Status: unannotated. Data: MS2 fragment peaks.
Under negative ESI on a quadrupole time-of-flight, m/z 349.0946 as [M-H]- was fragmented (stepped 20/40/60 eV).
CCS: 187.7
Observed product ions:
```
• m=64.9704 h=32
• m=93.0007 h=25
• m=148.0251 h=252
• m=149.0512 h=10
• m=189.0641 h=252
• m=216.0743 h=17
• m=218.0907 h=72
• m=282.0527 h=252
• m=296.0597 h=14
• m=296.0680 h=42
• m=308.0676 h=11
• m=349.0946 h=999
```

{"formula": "C13H17F3N4O2S", "smiles": "C1(CNS(=O)(=O)CCCC#N)CCc2nc(C(F)(F)F)cn2C1"}
